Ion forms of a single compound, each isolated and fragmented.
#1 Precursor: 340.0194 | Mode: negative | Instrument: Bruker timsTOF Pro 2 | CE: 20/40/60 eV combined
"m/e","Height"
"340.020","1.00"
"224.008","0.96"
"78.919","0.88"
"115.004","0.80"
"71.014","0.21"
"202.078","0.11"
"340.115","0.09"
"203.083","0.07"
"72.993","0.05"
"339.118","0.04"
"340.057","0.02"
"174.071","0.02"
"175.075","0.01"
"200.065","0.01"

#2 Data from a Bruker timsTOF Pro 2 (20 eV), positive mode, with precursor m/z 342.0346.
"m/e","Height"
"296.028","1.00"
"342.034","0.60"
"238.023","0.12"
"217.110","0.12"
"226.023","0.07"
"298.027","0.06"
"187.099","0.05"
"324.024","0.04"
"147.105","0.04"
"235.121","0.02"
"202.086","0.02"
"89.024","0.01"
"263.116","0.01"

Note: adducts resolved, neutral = 341.0267 from 340.0194 as [M-H]-; 341.0273 from 342.0346 as [M+H]+.
Formula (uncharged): C14H16BrNO4. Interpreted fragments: from the [M+H]+ precursor, 296.028 C13H15BrNO2+; 238.023 C11H13BrN+; 226.023 C10H13BrN+; 217.110 C13H15NO2+; 187.099 C12H13NO+. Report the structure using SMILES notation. Brc1ccc2c(c1)C(C)(C)CN2C(=O)COCC(=O)O.
